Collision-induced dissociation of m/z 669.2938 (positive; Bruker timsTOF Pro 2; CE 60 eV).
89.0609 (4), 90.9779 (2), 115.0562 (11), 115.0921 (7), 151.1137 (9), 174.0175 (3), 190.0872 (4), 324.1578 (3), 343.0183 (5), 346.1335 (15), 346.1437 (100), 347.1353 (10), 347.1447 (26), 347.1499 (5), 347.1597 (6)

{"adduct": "[2M+Na]+", "formula": "C20H21NO3", "fragments": "190.0872 C11H12NO2+, 174.0175 C9H4NO3+, 115.0562 C9H7+", "rdbe": "11", "smiles": "COC(=O)c1cccc2c1CCCN2C(=O)Cc1ccc(C)cc1"}
